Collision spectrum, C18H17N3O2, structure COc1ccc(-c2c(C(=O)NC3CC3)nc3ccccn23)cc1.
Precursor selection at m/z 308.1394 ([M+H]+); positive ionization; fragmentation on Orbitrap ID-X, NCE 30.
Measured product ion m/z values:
MZ|rel. int.|Annotation
91.0538|6|C7H7+
213.1021|3|
251.0816|6|C15H11N2O2+
269.0922|100|
308.1393|3|C18H18N3O2+
